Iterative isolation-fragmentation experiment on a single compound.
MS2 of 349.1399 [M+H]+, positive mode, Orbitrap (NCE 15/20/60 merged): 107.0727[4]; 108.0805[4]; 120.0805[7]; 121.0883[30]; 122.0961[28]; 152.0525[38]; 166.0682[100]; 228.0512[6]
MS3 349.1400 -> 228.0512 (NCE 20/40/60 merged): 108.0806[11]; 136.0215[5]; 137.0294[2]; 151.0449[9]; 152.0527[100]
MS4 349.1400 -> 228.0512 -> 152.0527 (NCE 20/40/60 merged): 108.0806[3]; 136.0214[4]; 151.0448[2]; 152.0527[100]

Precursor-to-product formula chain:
C18H25N2OS2+ -(C8H11N)-> C10H14NOS2+ -(C2H4OS)-> C8H10NS+
{"formula": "C18H24N2OS2", "smiles": "c1cc(SCOCSc2ccc(N(C)C)cc2)ccc1N(C)C", "name": "4-{[({[4-(dimethylamino)phenyl]sulfanyl}methoxy)methyl]sulfanyl}-N,N-dimethylaniline"}
